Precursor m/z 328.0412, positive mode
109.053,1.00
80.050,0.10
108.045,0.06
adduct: [M+H]+
candidate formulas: C14H14ClNO4S (+2.2 ppm), C12H7F6NO3 (+2.8 ppm), C14H11ClFNO5 (+9.0 ppm), C11H10ClN5O5 (-9.5 ppm); 90 CHNOPSFCl formulas within 10 ppm
formula: C14H14ClNO4S
fragments: 109.053 C6H7NO+; 108.045 C6H6NO+; 80.050 C5H6N+
groups: phenol, aniline nitrogen, sulfonamide, benzene ring, aryl chloride
smiles: CCOc1ccc(Cl)cc1S(=O)(=O)Nc1ccccc1O
instrument: Bruker timsTOF Pro 2
collision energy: stepped 20/40/60 eV
ccs: 167.7
